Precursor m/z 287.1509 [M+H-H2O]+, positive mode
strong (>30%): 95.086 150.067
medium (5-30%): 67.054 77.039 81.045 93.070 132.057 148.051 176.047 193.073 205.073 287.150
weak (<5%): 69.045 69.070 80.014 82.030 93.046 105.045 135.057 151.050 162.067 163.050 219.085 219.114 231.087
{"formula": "C15H20N4O3", "precursor_ion": "C15H19N4O2+", "fragments": "205.073 C9H9N4O2+, 176.047 C8H6N3O2+, 150.067 C7H8N3O+, 148.051 C7H6N3O+, 95.086 C7H11+, 93.070 C7H9+, 81.045 C4H5N2+, 67.054 C5H7+", "rdbe": "8", "smiles": "CC1(C)CCC(CNC(=O)c2cc(Cn3cccn3)on2)O1", "instrument": "Bruker timsTOF Pro 2", "collision_energy": "stepped 20/40/60 eV", "ccs": "170.6"}
